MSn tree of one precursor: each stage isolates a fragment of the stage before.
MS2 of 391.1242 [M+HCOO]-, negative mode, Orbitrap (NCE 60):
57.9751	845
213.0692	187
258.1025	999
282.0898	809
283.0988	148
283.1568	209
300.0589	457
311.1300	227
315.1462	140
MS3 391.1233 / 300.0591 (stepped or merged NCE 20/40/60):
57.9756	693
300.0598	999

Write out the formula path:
C21H19N4O2S-, minus C3H9NO2 gives C18H10N3S-
1. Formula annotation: C20H18N4S
2. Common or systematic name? N-[4-(9H-beta-carbolin-1-yl)phenyl]-N'-ethylthiourea
3. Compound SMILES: CCNC(=S)Nc1ccc(-c2nccc3c2[nH]c2ccccc23)cc1
